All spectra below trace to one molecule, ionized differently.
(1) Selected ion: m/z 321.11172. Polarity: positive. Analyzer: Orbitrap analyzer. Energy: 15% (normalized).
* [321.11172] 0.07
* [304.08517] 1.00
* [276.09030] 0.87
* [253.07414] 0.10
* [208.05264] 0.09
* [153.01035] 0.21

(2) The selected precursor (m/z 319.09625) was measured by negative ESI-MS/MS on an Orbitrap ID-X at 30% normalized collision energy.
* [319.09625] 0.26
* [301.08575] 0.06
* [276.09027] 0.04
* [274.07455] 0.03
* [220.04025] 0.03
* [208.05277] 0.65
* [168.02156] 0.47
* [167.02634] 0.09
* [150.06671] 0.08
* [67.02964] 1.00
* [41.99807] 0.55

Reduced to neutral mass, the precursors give 320.1044 from 321.11172 as [M+H]+, 320.1035 from 319.09625 as [M-H]-.
Formula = C15H17ClN4O2
Fragments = from the [M+H]+ precursor, 304.08517 C15H15ClN3O2+, 276.09030 C14H15ClN3O+, 253.07414 C12H14ClN2O2+, 208.05264 C11H11ClNO+, 153.01035 C8H6ClO+
Smiles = Cc1cc(C(=O)NC(C)(Cn2cccn2)C(N)=O)ccc1Cl
